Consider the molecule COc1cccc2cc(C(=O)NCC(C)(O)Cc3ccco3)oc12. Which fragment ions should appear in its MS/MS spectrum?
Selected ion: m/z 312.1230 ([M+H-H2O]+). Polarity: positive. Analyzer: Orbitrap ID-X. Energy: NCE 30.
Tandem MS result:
81.0333 = 19
91.0540 = 3
93.0697 = 19
121.0646 = 100
175.0390 = 56
